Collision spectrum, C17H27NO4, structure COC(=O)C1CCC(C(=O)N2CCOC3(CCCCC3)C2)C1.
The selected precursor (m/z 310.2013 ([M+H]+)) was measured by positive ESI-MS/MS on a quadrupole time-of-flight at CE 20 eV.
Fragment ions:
155.0710 / 9; 156.1392 / 7; 184.0978 / 2; 216.1239 / 2; 278.1758 / 84; 310.2020 / 100
Ion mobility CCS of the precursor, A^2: 173.3
